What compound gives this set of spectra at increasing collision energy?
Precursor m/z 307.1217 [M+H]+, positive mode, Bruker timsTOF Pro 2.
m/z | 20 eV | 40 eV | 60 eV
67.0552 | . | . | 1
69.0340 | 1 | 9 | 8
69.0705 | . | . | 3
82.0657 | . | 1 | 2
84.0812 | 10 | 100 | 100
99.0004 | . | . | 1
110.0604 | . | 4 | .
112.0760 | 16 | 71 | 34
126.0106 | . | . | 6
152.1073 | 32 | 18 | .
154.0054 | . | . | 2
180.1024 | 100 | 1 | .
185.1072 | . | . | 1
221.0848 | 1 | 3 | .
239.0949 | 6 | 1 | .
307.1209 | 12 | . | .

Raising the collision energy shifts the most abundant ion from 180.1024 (C10H14NO2+) to 84.0812 (C5H10N+).
- Can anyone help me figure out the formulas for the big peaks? 180.1024 C10H14NO2+, 152.1073 C9H14NO+, 112.0760 C6H10NO+, 84.0812 C5H10N+
- Empirical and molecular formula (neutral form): C16H19ClN2O2
- Canonical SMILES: O=C(Nc1ccccc1Cl)C1CCCN(C(=O)C2CC2)C1
- Common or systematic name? N-(2-chlorophenyl)-1-cyclopropanecarbonylpiperidine-3-carboxamide
